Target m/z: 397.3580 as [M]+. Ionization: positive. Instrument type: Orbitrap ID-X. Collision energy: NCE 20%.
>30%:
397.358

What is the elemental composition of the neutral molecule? C27H45N2+
